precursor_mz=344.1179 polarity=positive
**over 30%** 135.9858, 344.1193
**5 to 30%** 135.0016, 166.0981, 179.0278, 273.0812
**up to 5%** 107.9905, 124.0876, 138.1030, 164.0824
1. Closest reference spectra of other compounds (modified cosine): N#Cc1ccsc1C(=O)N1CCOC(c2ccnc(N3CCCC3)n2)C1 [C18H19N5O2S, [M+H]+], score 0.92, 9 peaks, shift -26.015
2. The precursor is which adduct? [M+H]+
3. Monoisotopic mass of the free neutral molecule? 343.1103
4. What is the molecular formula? C16H17N5O2S
5. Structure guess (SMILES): CN(C)c1nccc(C2CN(C(=O)c3sccc3C#N)CCO2)n1
6. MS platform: Bruker timsTOF Pro 2
7. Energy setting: stepped 20/40/60 eV
8. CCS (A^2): 169.1
